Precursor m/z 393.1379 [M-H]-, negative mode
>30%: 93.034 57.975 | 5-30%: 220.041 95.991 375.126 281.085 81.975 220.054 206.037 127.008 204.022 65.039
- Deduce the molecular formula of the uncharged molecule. C21H22N4O2S
- Label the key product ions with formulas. 375.126 C21H19N4OS-; 220.054 C10H10N3OS-; 204.022 C9H6N3OS-; 127.008 C3H3N4S-; 93.034 C6H5O-
- 2D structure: Nn1c(COc2ccccc2)nnc1SCC(=O)c1ccc2c(c1)CCCC2
- MS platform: Orbitrap ID-X, MSn scans merged into one pseudo-MS2
- CE: NCE 20/30/40/60 merged
